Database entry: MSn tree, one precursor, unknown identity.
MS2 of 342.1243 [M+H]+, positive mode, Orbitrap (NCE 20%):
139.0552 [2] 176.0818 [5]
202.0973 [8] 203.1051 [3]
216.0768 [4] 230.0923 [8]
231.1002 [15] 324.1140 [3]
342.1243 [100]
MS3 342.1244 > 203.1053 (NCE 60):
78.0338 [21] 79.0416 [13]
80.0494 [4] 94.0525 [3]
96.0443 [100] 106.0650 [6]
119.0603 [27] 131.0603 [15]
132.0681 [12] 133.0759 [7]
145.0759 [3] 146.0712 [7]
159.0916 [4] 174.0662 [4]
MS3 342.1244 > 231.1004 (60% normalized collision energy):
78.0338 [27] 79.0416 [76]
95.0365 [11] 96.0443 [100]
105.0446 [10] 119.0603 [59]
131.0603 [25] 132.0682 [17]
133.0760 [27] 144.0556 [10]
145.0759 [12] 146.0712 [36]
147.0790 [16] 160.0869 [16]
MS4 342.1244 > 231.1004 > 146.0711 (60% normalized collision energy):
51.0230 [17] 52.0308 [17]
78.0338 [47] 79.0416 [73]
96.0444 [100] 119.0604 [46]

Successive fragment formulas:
C18H17FN3O3+ -(C7H4FO2)-> C11H13N3O+
FORMULA: C18H16FN3O3
SMILES: Cc1nc2ccccn2c(=O)c1NC(=O)C(C)Oc1ccccc1F
